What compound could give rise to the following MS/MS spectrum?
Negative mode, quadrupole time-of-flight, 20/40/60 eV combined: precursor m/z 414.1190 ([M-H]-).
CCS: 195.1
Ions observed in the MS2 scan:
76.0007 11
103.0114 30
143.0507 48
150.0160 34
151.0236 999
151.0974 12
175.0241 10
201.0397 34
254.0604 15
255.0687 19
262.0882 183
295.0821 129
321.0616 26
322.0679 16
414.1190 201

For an [M-H]- ion, the uncharged species has mass 414.1190 + 1.0073 = 415.1263 Da.
10 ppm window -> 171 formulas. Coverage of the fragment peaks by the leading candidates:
C15H19F6N5S -0.6 ppm, 100%
C17H17F4N5O3 -1.1 ppm, 100%
C11H18F4N9O2P +1.3 ppm, 100%
C20H16F3N5O2 +1.6 ppm, 100%
Tied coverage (C20H16F3N5O2 / C15H19F6N5S). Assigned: C20H16F3N5O2 | +1.6 ppm | RDBE 14
Annotated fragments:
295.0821 C13H10F3N4O-, loss of C7H5NO
262.0882 C17H12NO2-, loss of C3H3F3N4
201.0397 C7H4F3N4-, loss of C13H11NO2
151.0236 C3H2F3N4-, loss of C17H13NO2
143.0507 C10H7O-, loss of C10H8F3N5O
Cleavage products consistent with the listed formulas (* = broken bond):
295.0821 *C1=C(C)Nc2nc(C(F)(F)F)nn2C1c1cccc(O)c1
262.0882 *C(C)=C(C(=O)Nc1ccccc1)C(*)c1cccc(O)c1
201.0397 *C1=C(C)Nc2nc(C(F)(F)F)nn2C1*
151.0236 *Nc1nc(C(F)(F)F)nn1*
This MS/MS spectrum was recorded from CC1=C(C(=O)Nc2ccccc2)C(c2cccc(O)c2)n2nc(C(F)(F)F)nc2N1, which has the formula C20H16F3N5O2.
